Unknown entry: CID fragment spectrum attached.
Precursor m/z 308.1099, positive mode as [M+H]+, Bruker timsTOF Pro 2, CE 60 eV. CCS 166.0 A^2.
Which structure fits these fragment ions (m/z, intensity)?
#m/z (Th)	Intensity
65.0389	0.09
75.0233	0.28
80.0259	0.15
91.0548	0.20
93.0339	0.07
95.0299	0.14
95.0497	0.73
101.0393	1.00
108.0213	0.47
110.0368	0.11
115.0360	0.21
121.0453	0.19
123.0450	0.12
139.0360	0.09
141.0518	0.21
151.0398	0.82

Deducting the [M+H]+ adduct from the precursor gives 308.1099 - 1.0073 = 307.1026 Da.
43 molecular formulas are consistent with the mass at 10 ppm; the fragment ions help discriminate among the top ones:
C13H16F3NO4 -1.7 ppm, 100%
C16H15F2NO3 +2.0 ppm, 100%
C9H12F3N7O2 +7.1 ppm, 100%
Fragments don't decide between C16H15F2NO3 and C13H16F3NO4 here. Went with C16H15F2NO3 (+2.0 ppm, RDBE 9).
Fragment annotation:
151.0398 C8H7O3+, loss of C8H9F2N
141.0518 C8H7F2+, loss of C8H9NO3
115.0360 C6H5F2+, loss of C10H11NO3
95.0497 C6H7O+, loss of C10H9F2NO2
75.0233 C6H3+, loss of C10H13F2NO3
Which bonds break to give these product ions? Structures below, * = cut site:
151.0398 *C(=O)c1ccc(OC)cc1O
141.0518 *CCc1cccc(F)c1F
115.0360 *c1cccc(F)c1F
95.0497 *c1ccc(*)c(O)c1
In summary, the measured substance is COc1ccc(C(=O)NCCc2cccc(F)c2F)c(O)c1, of composition C16H15F2NO3.
